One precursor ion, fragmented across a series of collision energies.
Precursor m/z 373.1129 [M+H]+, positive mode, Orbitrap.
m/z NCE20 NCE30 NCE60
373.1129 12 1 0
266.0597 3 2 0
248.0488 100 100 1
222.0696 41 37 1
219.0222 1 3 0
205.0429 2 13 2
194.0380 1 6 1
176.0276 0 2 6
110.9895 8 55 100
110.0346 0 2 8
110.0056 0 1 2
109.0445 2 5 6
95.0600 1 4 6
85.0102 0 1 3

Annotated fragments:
248.0488 C11H10N3O2S+; 222.0696 C10H12N3OS+; 205.0429 C10H9N2OS+
Molecular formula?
C18H17FN4O2S
Connectivity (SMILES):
O=C(NCc1cccc(F)c1)N1CCC(c2noc(-c3cccs3)n2)C1
